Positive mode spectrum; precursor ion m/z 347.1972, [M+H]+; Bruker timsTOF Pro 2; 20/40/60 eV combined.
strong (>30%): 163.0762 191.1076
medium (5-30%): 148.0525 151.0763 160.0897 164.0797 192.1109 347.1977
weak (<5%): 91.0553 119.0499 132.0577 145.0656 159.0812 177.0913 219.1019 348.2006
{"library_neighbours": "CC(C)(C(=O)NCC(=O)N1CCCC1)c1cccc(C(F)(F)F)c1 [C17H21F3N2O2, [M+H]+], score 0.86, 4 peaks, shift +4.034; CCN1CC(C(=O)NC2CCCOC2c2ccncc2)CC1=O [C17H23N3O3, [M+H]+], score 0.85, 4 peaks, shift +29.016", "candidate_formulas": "C19H26N2O4 (+1.9 ppm), C9H24F2N8O4 (+3.1 ppm), C13H28F2N2O6 (-4.7 ppm), C9H25ClF2N10 (-6.1 ppm), C19H29ClF2O (+7.0 ppm); 38 CHNOPSFCl formulas within 10 ppm", "formula": "C19H26N2O4", "fragments": "191.1076 C12H15O2+; 163.0762 C10H11O2+; 160.0897 C11H12O+", "groups": "amide; lactam; methoxy; benzene ring", "smiles": "COc1ccc(C2(C(=O)NC3CCC(=O)NC3C)CCC2)cc1OC"}
